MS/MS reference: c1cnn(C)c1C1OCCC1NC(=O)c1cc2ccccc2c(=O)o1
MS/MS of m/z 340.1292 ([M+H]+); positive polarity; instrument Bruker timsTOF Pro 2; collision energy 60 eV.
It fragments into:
(89.039 100)
(145.029 15)
(117.034 15)
(95.061 11)
(83.061 6)
(151.087 5)
(109.040 3)
CCS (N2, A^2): 185.3
